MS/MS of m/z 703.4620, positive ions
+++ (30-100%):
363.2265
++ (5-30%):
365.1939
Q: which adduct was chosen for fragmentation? [2M+Na]+. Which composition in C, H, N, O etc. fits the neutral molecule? C18H32N2O4. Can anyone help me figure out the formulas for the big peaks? 363.2265 C18H32N2NaO4+. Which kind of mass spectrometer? Bruker timsTOF Pro 2. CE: 40 eV. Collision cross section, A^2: 264.0.
